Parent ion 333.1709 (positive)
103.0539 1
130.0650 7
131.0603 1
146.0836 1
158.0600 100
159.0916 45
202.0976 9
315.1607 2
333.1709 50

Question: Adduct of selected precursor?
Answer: [M+H]+
Question: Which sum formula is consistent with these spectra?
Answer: C20H20N4O
Question: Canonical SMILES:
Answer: Cn1cc(C(=O)NCCc2nc3ccccc3n2C)c2ccccc21
Question: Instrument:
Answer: Orbitrap ID-X
Question: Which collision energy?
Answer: stepped or merged NCE 20/30/60
